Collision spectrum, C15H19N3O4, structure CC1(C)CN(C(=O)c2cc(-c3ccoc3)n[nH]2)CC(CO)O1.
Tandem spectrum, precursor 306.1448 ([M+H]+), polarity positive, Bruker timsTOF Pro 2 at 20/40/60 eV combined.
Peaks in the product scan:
ABUNDANT (30-100%) | 146.1183 [C7H16NO2+], 161.0352 [C8H5N2O2+], 306.1454 [C15H20N3O4+]
LESS ABUNDANT (5-30%) | 78.0340 [C5H4N+], 105.0449 [C6H5N2+], 106.0292, 133.0401 [C7H5N2O+], 134.0242
LOW ABUNDANCE (0-5%) | 84.0808 [C5H10N+], 128.1075 [C7H14NO+], 172.0973 [C8H14NO3+], 189.1026, 288.1330 [C15H18N3O3+]
Ion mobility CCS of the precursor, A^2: 169.6
